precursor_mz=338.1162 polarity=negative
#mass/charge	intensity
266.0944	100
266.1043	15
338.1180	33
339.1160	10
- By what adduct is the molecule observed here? [M-H]-
- MolecularFormula: C17H22ClNO4
- What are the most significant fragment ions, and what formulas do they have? 266.0944 C14H17ClNO2-
- List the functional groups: carboxylic acid, amide, benzene ring, aryl chloride
- Structure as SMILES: Cc1cc(Cl)c(C(=O)N(CCC(=O)O)C2CCOCC2)cc1C
- MS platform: Bruker timsTOF Pro 2
- Collision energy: 20 eV
- Collision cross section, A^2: 190.0
